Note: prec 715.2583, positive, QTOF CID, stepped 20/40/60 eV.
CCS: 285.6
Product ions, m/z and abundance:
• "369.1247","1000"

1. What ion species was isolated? [2M+Na]+
2. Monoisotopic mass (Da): 346.1351
3. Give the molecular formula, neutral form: C18H22N2O3S
